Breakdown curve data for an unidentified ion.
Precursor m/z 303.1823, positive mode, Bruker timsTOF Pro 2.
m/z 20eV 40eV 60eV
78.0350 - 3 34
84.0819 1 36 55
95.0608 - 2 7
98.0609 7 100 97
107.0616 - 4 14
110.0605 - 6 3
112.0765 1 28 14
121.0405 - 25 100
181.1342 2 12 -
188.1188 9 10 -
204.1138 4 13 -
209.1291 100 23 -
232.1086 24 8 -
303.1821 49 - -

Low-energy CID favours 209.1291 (C11H17N2O2+), whereas high-energy CID favours 121.0405 (C6H5N2O+).
State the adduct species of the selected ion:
[M+H]+
Which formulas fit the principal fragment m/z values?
232.1086 C12H14N3O2+; 209.1291 C11H17N2O2+; 204.1138 C11H14N3O+; 181.1342 C10H17N2O+; 121.0405 C6H5N2O+; 112.0765 C6H10NO+; 107.0616 C6H7N2+; 98.0609 C5H8NO+
Q: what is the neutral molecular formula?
C16H22N4O2
Exam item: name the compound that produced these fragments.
N-(pyridin-3-yl)-1-(pyrrolidine-1-carbonyl)piperidine-3-carboxamide
Propose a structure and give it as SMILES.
O=C(Nc1cccnc1)C1CCCN(C(=O)N2CCCC2)C1
